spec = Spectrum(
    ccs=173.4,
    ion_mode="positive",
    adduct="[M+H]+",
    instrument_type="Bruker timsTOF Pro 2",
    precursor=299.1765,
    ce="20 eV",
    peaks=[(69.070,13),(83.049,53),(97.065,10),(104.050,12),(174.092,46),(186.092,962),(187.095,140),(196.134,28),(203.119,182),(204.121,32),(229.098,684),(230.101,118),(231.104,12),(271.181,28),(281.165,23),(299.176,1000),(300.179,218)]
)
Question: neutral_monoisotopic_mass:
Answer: 298.1681
Question: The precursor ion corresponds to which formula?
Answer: C18H23N2O2+
Question: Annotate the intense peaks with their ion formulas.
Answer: 229.098 C13H13N2O2+, 203.119 C12H15N2O+, 186.092 C12H12NO+, 174.092 C11H12NO+, 83.049 C5H7O+
Question: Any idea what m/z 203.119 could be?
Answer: C12H15N2O+
Question: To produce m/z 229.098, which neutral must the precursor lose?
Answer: C5H10
Question: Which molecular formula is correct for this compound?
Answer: C18H22N2O2
Question: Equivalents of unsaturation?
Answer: 9
Question: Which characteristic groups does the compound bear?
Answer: amide, benzene ring
Question: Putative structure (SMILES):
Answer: Cc1oc(-c2ccccc2)nc1CCNC(=O)C(C)C1CC1
